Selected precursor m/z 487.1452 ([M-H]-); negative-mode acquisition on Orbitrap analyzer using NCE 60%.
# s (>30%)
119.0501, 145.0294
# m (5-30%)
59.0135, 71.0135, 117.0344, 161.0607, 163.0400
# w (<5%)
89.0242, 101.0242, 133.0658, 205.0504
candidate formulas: C17H32F4O7S2 (-0.2 ppm), C21H28O13 (-1.1 ppm), C14H30ClF4N6O2PS (+2.4 ppm); 201 CHNOPSFCl formulas within 5 ppm
formula: C21H28O13
smiles: O=C(C=Cc1ccc(O)cc1)OCC1OC(OC2(CO)OC(CO)C(O)C2O)C(O)C(O)C1O
